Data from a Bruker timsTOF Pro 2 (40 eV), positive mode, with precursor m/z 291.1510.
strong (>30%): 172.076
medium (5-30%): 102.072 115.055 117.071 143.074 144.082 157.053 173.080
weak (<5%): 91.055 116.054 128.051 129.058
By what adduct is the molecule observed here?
[M+H]+
Monoisotopic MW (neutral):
290.1431
Calculated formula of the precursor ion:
C16H20FN2O2+
Which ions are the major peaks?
129.058 C9H7N+, 128.051 C6H7FNO+, 115.055 C6H8FO+, 102.072 C5H9FN+
m/z 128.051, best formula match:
C6H7FNO+
What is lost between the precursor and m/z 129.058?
C7H13FNO2
Determine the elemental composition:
C16H19FN2O2
Sum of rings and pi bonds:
8
Key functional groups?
amide, alcohol, nitrile, benzene ring, pyrrolidine
Give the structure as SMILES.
N1(C(=O)c2ccc(C(C)(C)C#N)cc2)CC(F)CC1CO
What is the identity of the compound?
2-{4-[(2S,4S)-4-fluoro-2-(hydroxymethyl)pyrrolidine-1-carbonyl]phenyl}-2-methylpropanenitrile
